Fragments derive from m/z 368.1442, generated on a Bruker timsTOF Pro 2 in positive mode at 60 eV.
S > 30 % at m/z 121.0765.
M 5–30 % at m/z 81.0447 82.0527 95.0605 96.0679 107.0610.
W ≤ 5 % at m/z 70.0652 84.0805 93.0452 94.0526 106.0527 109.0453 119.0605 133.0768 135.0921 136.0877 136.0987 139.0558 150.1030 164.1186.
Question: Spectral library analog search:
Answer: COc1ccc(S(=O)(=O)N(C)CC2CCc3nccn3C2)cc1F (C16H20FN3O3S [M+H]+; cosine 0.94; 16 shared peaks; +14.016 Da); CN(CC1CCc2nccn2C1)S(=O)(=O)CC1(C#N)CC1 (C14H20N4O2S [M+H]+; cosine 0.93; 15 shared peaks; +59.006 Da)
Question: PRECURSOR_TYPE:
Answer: [M+H]+
Question: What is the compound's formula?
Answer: C17H22FN3O3S
Question: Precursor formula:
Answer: C17H23FN3O3S+
Question: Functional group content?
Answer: methoxy, sulfonamide, benzene ring, imidazole, aryl fluoride
Question: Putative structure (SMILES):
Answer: n1ccn2c1CCC(CN(C)S(=O)(=O)c1ccc(OC)c(F)c1C)C2
